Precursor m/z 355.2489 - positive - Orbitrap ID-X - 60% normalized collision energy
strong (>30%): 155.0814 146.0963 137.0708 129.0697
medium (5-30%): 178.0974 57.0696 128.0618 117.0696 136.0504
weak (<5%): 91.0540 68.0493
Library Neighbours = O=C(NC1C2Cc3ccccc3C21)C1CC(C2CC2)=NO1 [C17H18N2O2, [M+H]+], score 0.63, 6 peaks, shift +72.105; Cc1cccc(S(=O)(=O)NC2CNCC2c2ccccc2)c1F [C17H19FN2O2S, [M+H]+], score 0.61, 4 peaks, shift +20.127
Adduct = [M+H]+
Formula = C21H30N4O
Diagnostic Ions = 91.0540 = benzyl/tropylium; 57.0696 = butyl cation
Smiles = CC(C)c1cc(C(=O)N2CC(N)C(c3ccccc3)C2)nn1C(C)(C)C
